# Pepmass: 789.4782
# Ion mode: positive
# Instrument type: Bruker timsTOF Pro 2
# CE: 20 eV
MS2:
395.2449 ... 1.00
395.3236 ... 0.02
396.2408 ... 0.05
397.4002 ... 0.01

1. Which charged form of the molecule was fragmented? [2M+H]+
2. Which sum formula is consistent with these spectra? C23H30N4O2
